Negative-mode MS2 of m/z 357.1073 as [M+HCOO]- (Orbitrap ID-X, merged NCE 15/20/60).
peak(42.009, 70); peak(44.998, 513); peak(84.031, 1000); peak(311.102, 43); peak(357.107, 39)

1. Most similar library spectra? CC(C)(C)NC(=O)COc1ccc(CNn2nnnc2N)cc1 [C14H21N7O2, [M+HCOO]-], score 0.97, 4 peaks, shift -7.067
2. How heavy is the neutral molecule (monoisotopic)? 312.1102
3. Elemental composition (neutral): C12H17ClN6O2
4. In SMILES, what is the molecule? CCOc1cc(CNn2nnnc2N)cc(Cl)c1OCC
5. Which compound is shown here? N~1~-(3-chloro-4,5-diethoxybenzyl)-1H-tetrazole-1,5-diamine
